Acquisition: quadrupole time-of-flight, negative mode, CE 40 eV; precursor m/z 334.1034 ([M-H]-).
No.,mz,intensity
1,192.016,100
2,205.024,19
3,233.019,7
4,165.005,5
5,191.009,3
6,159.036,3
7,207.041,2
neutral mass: 335.1104
precursor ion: C16H17FN3O2S-
fragments: 233.019 C11H6FN2OS-, 205.024 C10H6FN2S-, 192.016 C9H5FN2S-
formula: C16H18FN3O2S
rdbe: 9
groups: amide; thioether; benzene ring; imidazole; aryl fluoride
smiles: O=C(CSc1ncc(-c2ccc(F)cc2)[nH]1)NCC1CCCO1
